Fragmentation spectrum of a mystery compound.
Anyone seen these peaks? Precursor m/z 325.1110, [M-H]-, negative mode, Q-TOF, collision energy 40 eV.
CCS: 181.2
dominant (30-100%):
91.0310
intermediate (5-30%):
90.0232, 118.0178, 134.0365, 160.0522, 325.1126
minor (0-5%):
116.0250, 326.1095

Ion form [M-H]-; neutral M computed as 325.1110 + 1.0073 = 326.1183.
Mass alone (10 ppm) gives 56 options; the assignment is C17H15FN4O2, error +1.1 ppm, RDBE 12.
Explained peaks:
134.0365 C6H4N3O-, loss of C11H10FNO
116.0250 C6H2N3-, loss of C11H12FNO2
Spectrum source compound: N#Cc1c[nH]c(C(=O)NC2CCN(Cc3ccc(F)cc3)C2=O)c1, C17H15FN4O2.
